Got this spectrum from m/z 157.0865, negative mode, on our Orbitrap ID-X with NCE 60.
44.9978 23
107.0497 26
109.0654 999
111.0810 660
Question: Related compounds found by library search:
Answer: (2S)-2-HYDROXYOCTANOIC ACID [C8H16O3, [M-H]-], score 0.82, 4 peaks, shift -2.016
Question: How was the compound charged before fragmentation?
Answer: [M-H]-
Question: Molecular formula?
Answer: C8H14O3
Question: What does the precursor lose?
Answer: CH2O2 (formic acid (or H2O + CO)) to 111.0810
Question: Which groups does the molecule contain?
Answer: carboxylic acid, alcohol
Question: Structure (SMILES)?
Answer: C1CCCC(C(O)C(=O)O)C1
